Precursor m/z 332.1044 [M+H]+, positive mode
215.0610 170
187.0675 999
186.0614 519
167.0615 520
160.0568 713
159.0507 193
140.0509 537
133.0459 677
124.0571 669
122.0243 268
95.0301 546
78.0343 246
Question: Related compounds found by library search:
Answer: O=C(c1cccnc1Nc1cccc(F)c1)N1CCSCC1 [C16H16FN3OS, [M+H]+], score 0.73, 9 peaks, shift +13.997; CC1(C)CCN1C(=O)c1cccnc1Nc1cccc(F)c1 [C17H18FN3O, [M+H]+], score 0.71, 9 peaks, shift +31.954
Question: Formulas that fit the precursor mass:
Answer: C16H14FN3O4 (+0.9 ppm), C13H15F2N3O5 (-2.6 ppm), C15H19ClFNO4 (-4.7 ppm); 68 CHNOPSFCl formulas within 10 ppm
Question: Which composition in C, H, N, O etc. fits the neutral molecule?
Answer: C16H14FN3O4
Question: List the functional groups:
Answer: carboxylic acid, amide, benzene ring, pyridine, aryl fluoride
Question: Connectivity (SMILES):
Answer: c1ccc(NC(=O)CN(C)C(=O)c2ccc(C(=O)O)nc2)cc1F
Question: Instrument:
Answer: Bruker timsTOF Pro 2
Question: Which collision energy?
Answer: 60 eV
Question: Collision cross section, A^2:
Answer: 183.9
